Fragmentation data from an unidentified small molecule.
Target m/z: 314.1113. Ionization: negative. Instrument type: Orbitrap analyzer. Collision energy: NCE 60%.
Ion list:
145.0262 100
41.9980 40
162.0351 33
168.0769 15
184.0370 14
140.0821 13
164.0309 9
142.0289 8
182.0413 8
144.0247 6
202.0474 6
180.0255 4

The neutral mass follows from [M-H]- as 314.1113 + 1.0073 = 315.1186 Da.
Searched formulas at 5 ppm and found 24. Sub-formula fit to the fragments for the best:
C9H17ClF3N7 -0.1 ppm, 53%
C12H13N9O2 -2.0 ppm, 76%
C7H13F4N9O +2.1 ppm, 86%
C14H16F3N3O2 -2.8 ppm, 100%
C9H22N3O7P -3.0 ppm, 75%
Consensus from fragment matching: C14H16F3N3O2 (-2.8 ppm error, RDBE 7).
Main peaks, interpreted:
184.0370 C9H5F3N-, loss of C5H10N2O2
168.0769 C7H10N3O2-, loss of C7H5F3
145.0262 C7H4F3-, loss of C7H11N3O2
140.0821 C6H10N3O-, loss of C8H5F3O
41.9980 CNO-, loss of C13H15F3N2O; cyanate
Explained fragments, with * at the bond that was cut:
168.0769 *C(=O)NCC(=O)NC1CCNC1
145.0262 *c1cccc(C(F)(F)F)c1
140.0821 *NCC(=O)NC1CCNC1
The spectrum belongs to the C14H16F3N3O2 compound O=C(CNC(=O)c1cccc(C(F)(F)F)c1)NC1CCNC1.
